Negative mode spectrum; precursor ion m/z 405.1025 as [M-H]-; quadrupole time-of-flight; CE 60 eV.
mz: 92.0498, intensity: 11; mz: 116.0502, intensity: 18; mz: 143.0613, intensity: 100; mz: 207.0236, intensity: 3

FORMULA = C21H18N4O3S
GROUPS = aniline nitrogen; sulfonamide; benzene ring; pyridine; pyrazole
SMILES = O=S(=O)(Nc1ccc(OCc2ccncc2)cc1)c1cnn(-c2ccccc2)c1
